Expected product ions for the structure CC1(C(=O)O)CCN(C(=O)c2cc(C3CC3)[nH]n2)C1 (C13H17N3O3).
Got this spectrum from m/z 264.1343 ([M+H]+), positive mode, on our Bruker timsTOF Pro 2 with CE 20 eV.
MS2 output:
<peaks>
84.0814: 6.9 (C5H10N+);
112.0763: 4.9 (C6H10NO+);
130.0867: 9.3 (C6H12NO2+);
135.0560: 60.1 (C7H7N2O+);
218.1296: 38.3 (C12H16N3O+);
246.1243: 3.9 (C13H16N3O2+);
264.1347: 100.0 (C13H18N3O3+)
</peaks>
